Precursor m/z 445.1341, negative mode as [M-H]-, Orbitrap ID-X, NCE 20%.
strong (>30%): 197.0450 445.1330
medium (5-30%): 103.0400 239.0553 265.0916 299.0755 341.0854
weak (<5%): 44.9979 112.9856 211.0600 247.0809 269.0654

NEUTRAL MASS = 446.1424
FORMULA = C19H26O12
FRAGMENTS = 265.0916 C10H17O8-; 239.0553 C11H11O6-; 197.0450 C9H9O5-
CLASS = Hydrolyzable tannins
SMILES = c1c(C(=O)OCC2OC(OC(C)(C)C(=O)O)C(O)C(O)C2O)cc(OC)c(O)c1OC
